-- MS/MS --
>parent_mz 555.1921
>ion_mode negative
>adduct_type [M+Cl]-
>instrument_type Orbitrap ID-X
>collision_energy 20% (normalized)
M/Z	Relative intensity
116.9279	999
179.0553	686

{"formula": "C28H37ClO7", "precursor_ion": "C28H37Cl2O7-", "class": "Lipids and lipid-like molecules > Steroids and steroid derivatives > Pregnane steroids", "groups": "ester; ketone; alcohol; steroid-type tetracycle", "smiles": "CCC(=O)OCC(=O)C1(OC(=O)CC)C(C)CC2C3CCC4=CC(=O)C=CC4(C)C3(Cl)C(O)CC21C", "name": "Beclomethasone dipropionate"}
